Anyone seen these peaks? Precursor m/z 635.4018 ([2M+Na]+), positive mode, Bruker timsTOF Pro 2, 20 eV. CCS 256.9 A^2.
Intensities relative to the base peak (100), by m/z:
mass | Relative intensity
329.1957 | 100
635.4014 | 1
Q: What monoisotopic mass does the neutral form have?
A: 306.2056
Q: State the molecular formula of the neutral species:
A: C16H26N4O2
Q: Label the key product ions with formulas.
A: 329.1957 C16H26N4NaO2+
Q: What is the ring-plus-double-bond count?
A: 6
